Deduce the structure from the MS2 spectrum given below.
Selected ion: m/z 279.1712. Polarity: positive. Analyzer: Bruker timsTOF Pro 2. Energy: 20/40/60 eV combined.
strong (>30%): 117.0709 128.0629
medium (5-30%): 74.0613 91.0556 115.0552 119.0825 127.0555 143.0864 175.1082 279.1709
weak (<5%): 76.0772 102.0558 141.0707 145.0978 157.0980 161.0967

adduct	[M+H]+
neutral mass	278.1630
fragments	143.0864 C11H11+; 128.0629 C10H8+; 117.0709 C9H9+; 115.0552 C9H7+; 91.0556 C7H7+
formula	C15H22N2O3
rdbe	6
name	3-(2-hydroxyethyl)-3-methyl-1-(2-phenyloxan-4-yl)urea
smiles	C1(c2ccccc2)CC(NC(=O)N(C)CCO)CCO1
